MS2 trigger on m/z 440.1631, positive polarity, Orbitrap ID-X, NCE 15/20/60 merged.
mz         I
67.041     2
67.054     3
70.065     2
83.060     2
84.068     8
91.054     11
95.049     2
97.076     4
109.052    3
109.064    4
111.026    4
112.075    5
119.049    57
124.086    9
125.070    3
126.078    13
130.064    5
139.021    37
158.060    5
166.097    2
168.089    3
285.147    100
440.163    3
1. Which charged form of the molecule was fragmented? [M+H]+
2. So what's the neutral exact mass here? 439.1566
3. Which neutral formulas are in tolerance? C23H25N3O4S (-1.7 ppm), C19H18F5N7 (+3.3 ppm), C19H27ClN5O3P (+4.1 ppm); 102 CHNOPSFCl formulas within 5 ppm
4. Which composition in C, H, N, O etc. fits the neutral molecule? C23H25N3O4S
5. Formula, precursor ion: C23H26N3O4S+
6. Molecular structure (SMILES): CC(=O)N1CCN(c2oc(-c3ccccc3C)nc2S(=O)(=O)c2ccc(C)cc2)CC1
